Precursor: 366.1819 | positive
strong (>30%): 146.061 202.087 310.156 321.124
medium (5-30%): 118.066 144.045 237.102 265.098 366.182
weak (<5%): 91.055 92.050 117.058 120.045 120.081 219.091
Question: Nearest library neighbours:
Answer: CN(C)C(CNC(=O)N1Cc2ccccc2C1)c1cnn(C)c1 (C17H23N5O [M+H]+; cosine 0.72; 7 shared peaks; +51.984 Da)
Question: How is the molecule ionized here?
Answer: [M+H]+
Question: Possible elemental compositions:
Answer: C13H25ClFN7O2 (+1.1 ppm), C18H24FN3O4 (-1.3 ppm), C21H23N3O3 (+1.9 ppm), C12H28N7O2PS (-4.5 ppm), C16H32ClN3S2 (+5.5 ppm); 56 CHNOPSFCl formulas within 10 ppm
Question: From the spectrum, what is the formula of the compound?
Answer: C21H23N3O3
Question: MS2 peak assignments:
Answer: 321.124 C19H17N2O3+; 310.156 C18H20N3O2+; 265.098 C16H13N2O2+; 237.102 C15H13N2O+; 202.087 C12H12NO2+; 146.061 C9H8NO+; 144.045 C9H6NO+; 118.066 C8H8N+
Question: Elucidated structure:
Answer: CCNC(=O)c1cccc(NC(=O)c2ccc3c(c2)CCN3C(=O)CC)c1
Question: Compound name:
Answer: N-[3-(ethylcarbamoyl)phenyl]-1-propanoyl-2,3-dihydro-1H-indole-5-carboxamide
Question: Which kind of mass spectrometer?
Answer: Bruker timsTOF Pro 2
Question: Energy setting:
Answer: 20/40/60 eV combined
Question: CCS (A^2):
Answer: 200.8
